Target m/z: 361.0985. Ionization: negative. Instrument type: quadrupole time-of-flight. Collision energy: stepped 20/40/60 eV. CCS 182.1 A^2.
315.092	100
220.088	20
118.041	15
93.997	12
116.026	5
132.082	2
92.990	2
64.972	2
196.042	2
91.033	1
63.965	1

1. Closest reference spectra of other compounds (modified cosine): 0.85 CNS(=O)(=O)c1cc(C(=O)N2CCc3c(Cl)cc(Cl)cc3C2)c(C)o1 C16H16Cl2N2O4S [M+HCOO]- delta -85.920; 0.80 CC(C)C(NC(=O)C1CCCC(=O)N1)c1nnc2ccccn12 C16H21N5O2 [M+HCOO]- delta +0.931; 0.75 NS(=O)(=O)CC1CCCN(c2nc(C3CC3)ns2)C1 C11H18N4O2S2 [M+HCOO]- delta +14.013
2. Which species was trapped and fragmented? [M+HCOO]-
3. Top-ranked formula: C15H16N4O2S
4. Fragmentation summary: 315.092 C15H15N4O2S-; 220.088 C14H10N3-; 118.041 C6H4N3-; 116.026 C6H2N3-; 93.997 CH4NO2S-
5. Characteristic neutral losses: CH2O2 (formic acid from the adduct) to 315.092
6. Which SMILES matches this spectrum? CNS(=O)(=O)Cc1ccc(CNc2ccc(C#N)cn2)cc1
7. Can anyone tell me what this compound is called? 1-(4-{[(5-cyanopyridin-2-yl)amino]methyl}phenyl)-N-methylmethanesulfonamide
